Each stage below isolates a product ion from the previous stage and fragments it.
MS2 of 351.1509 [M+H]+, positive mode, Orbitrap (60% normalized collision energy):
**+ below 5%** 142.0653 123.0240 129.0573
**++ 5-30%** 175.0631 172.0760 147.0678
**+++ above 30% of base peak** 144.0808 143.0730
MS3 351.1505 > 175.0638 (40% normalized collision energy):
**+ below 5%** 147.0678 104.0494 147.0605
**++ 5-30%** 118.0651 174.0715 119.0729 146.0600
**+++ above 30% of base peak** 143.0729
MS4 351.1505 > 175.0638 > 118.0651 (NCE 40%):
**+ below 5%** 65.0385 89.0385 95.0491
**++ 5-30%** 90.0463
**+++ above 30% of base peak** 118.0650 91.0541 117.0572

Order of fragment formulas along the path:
C21H20FN2O2+ -(C11H11FN)-> C10H9NO2+
1. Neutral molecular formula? C21H19FN2O2
2. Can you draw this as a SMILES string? Cc1cc(C(=O)N2CCC(O)(c3ccc(F)cc3)C2)c2ccccc2n1
